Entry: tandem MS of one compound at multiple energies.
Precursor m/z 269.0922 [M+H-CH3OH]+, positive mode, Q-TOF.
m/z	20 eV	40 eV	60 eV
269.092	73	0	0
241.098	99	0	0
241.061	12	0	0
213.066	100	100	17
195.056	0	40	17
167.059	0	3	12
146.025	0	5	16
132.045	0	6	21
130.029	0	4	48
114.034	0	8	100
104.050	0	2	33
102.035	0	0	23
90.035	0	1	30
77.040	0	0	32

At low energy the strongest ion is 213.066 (C12H9N2O2+), but at high energy 114.034 (C8H4N+) outgrows it.
Main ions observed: 241.098 C14H13N2O2+; 241.061 C13H9N2O3+; 213.066 C12H9N2O2+; 195.056 C12H7N2O+; 167.059 C11H7N2+; 146.025 C8H4NO2+; 132.045 C8H6NO+; 130.029 C8H4NO+. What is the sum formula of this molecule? C16H16N2O4. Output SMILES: c1ccc(NC(=O)c2coc(C3CCC3)n2)c(C(=O)OC)c1.
